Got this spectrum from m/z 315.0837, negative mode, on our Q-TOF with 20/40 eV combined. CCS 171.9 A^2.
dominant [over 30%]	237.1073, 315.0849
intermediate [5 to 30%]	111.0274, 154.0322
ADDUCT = [M-H]-
CANDIDATE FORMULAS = C13H20N2O3S2 (-1.8 ppm), C11H11F3N6O2 (+4.5 ppm), C10H21FN2O4S2 (-5.4 ppm), C24H12O (+6.8 ppm), C16H13F5O (+7.3 ppm); 63 CHNOPSFCl formulas within 10 ppm
FORMULA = C13H20N2O3S2
PRECURSOR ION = C13H19N2O3S2-
FRAGMENTS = 237.1073 C12H17N2OS-; 154.0322 C7H8NOS-; 111.0274 C6H7S-
RDBE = 5
GROUPS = amide, sulfonamide, pyrrolidine, thiophene
SMILES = CS(=O)(=O)N1CCCC1CNC(=O)CCc1ccsc1
NAME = N-{[(2R)-1-methanesulfonylpyrrolidin-2-yl]methyl}-3-(thiophen-3-yl)propanamide
